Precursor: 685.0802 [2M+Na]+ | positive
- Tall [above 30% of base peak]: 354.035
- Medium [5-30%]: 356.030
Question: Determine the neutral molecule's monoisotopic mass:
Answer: 331.0449
Question: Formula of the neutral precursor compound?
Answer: C15H13N3O2S2
Question: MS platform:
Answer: Bruker timsTOF Pro 2
Question: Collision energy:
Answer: stepped 20/40/60 eV
Question: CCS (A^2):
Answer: 232.0
